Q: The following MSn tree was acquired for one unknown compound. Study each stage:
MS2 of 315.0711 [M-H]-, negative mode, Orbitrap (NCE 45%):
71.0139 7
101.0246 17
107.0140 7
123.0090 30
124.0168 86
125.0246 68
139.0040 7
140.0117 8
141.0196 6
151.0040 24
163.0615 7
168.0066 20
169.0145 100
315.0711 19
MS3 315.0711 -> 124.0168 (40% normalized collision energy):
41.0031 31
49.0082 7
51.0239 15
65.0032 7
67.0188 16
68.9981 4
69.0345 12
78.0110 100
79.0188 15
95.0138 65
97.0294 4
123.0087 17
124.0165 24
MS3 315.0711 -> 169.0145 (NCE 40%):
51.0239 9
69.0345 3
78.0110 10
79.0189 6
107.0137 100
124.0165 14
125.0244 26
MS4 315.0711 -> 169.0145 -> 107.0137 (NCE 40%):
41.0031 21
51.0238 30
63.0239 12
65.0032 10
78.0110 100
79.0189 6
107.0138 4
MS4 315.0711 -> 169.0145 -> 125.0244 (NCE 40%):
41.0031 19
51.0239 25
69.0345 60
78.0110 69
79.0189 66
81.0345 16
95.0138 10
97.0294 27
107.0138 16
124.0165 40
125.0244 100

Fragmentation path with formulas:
C13H15O9- -(C7H11O6)-> C6H4O3-
C13H15O9- -(C6H10O4)-> C7H5O5- -(CH2O3)-> C6H3O2-
C13H15O9- -(C6H10O4)-> C7H5O5- -(CO2)-> C6H5O3-
Question: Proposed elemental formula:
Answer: C13H16O9
Question: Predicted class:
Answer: Benzoic acids and derivatives
Question: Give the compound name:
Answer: Ginnalin C
Question: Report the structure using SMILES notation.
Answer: O=C(OC1COC(CO)C(O)C1O)c1cc(O)c(O)c(O)c1
Question: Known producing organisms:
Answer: Acer rubrum, Acer pycnanthum
